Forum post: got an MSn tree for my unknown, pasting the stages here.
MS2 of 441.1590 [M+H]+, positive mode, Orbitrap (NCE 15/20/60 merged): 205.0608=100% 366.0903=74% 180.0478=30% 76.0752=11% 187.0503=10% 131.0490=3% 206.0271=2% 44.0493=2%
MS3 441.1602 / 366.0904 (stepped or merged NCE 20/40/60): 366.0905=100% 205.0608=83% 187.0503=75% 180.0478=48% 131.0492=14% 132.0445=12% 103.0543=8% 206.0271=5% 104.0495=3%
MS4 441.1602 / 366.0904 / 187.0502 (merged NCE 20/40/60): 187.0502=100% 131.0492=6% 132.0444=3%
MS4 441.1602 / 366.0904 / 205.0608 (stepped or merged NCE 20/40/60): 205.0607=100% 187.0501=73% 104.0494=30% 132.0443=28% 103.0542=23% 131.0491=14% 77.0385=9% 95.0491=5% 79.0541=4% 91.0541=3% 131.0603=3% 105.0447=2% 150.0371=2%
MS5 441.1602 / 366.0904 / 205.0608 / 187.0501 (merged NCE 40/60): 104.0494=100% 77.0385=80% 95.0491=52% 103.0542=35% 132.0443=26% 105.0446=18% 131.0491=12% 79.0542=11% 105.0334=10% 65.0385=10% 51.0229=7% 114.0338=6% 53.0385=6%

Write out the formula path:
C22H25N4O4S+, minus C3H9NO gives C19H16N3O3S+, minus C9H9NOS gives C10H7N2O2+
Candidate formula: C22H24N4O4S. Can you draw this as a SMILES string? COCCNC(=O)c1c(NC(=O)c2cc(-c3ccccc3O)n[nH]2)sc2c1CCCC2.
